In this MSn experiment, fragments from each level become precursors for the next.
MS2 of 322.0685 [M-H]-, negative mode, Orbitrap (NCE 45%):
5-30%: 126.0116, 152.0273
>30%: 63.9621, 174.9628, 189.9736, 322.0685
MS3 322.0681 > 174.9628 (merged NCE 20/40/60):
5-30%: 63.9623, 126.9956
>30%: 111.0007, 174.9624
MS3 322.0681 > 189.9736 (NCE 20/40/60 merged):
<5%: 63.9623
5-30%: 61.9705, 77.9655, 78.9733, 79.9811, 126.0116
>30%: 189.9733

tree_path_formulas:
C16H17ClNO2S- -(C10H13N)-> C6H4ClO2S-
C16H17ClNO2S- -(C10H12)-> C6H5ClNO2S-
1. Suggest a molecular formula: C16H18ClNO2S
2. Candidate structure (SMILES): CC(CCc1ccccc1)NS(=O)(=O)c1ccc(Cl)cc1
